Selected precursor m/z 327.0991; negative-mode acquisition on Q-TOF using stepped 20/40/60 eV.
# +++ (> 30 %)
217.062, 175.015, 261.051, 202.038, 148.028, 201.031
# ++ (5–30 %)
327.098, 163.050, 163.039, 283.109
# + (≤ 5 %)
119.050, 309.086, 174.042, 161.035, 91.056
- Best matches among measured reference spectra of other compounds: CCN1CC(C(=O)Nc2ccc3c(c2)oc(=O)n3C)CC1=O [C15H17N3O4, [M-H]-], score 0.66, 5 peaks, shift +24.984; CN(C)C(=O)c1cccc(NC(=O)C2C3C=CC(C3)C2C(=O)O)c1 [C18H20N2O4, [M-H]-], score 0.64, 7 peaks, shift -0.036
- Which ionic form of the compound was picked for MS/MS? [M-H]-
- Which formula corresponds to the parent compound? C17H16N2O5
- Putative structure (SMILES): Cn1c(=O)oc2cc(NC(=O)C3C4C=CC(C4)C3C(=O)O)ccc21
